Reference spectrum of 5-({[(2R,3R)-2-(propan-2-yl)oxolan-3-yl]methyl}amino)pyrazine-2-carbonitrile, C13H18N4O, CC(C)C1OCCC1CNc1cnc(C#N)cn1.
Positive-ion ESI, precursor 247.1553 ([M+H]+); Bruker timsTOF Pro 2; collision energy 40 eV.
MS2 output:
|Mass|INTENSITY|Annotation|
|---:|---:|---:|
|67.054|7|C5H7+|
|77.013|6|C4HN2+|
|77.039|3|C6H5+|
|79.029|7|C4H3N2+|
|79.055|5|C6H7+|
|81.069|9|C6H9+|
|83.086|3|C6H11+|
|104.024|11|C5H2N3+|
|106.040|49|C5H4N3+|
|109.101|4|C8H13+|
|121.051|8|C5H5N4+|
|133.051|100|C6H5N4+|
